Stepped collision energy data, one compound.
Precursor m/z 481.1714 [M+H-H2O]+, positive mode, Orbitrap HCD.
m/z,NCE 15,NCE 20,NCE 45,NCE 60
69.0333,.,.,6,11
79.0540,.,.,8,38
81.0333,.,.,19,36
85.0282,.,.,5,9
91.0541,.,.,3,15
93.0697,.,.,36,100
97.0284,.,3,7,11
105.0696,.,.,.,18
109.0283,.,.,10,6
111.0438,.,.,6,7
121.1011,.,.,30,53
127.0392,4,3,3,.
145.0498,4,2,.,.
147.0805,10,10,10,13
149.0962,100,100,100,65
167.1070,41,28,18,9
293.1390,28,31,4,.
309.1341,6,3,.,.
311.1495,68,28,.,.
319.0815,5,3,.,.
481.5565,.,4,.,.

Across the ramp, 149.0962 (C10H13O+) is the base peak at the low end and 93.0697 (C7H9+) at the high end.
Fragments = 311.1495 C16H23O6+, 293.1390 C16H21O5+, 167.1070 C10H15O2+, 149.0962 C10H13O+, 147.0805 C10H11O+, 121.1011 C9H13+, 105.0696 C8H9+, 97.0284 C5H5O2+
Formula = C23H30O12
Name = cypellocarpin A
Smiles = CC(C)(O)C1CC=C(C(=O)OCC2OC(Oc3cc(C(=O)O)cc(O)c3O)C(O)C(O)C2O)CC1
